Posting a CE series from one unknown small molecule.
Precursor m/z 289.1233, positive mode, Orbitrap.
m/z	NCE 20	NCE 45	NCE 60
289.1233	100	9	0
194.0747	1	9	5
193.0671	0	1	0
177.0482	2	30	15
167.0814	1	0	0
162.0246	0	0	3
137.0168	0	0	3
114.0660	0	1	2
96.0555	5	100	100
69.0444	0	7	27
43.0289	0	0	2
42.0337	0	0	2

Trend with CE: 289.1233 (C13H17N6S+) dominant early, 96.0555 (C4H6N3+) dominant late.
adduct	[M+H]+
fragments	177.0482 C9H9N2S+; 96.0555 C4H6N3+
formula	C13H16N6S
smiles	CCc1cc2c(NCc3cnn(C)n3)nc(C)nc2s1
